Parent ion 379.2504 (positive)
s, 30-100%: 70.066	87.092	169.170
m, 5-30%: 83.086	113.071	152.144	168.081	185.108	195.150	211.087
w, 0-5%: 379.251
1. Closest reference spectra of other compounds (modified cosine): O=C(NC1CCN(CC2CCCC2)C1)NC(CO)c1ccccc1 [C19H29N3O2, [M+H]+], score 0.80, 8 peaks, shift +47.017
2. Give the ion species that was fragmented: [M+H]+
3. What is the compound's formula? C23H30N4O
4. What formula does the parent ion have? C23H31N4O+
5. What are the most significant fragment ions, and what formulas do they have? 169.170 C10H21N2+, 87.092 C4H11N2+, 70.066 C4H8N+
6. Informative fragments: 70.066 = pyrrolinium (proline/pyrrolidine immonium)
7. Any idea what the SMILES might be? O=C(NCc1cccc(-c2cccnc2)c1)NC1CCN(C2CCCCC2)C1
8. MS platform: Bruker timsTOF Pro 2
9. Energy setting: 40 eV
10. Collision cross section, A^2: 194.4
